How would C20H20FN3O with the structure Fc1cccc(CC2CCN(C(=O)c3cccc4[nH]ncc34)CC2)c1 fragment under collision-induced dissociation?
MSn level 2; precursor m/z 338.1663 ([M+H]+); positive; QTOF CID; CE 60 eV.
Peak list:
149.0768/3 "C10H10F+" | 147.0618/2 "C10H8F+" | 145.0405/36 "C8H5N2O+" | 135.0608/11 "C9H8F+" | 134.0525/3 "C9H7F+" | 133.0455/4 "C9H6F+" | 117.0455/100 | 115.0551/7 | 109.0456/67 "C7H6F+" | 103.0546/3 "C8H7+" | 90.0345/39 | 83.0295/7
